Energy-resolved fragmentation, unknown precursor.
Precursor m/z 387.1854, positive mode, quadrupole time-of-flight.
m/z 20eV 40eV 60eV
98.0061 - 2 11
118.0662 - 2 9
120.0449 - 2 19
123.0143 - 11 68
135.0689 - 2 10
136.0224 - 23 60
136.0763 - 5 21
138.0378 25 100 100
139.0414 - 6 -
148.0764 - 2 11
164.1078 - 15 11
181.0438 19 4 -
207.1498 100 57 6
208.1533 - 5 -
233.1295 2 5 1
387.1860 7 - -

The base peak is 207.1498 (C12H19N2O+) when the collision energy is low and 138.0378 (C7H8NS+) when it is high.
{"adduct": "[M+H]+", "formula": "C20H26N4O2S", "name": "N-[cyclopropyl(1,3-thiazol-2-yl)methyl]-4-(2-ethoxyphenyl)piperazine-1-carboxamide", "smiles": "CCOc1ccccc1N1CCN(C(=O)NC(c2nccs2)C2CC2)CC1"}
